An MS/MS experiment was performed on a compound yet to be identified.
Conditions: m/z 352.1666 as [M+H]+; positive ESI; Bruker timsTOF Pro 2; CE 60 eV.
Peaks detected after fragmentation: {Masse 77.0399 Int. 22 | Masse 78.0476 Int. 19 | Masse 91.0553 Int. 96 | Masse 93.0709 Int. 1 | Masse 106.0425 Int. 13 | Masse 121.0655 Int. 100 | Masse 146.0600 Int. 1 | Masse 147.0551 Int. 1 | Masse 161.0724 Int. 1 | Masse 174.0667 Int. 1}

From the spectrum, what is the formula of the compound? C20H21N3O3. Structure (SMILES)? CCOc1ccc(-n2ccnc(NCc3cccc(OC)c3)c2=O)cc1.
